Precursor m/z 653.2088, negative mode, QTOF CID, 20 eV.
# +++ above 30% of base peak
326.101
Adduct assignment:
[2M-H]-
Best-fit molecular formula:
C16H16F3NO3
Exercise: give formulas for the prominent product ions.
326.101 C16H15F3NO3-
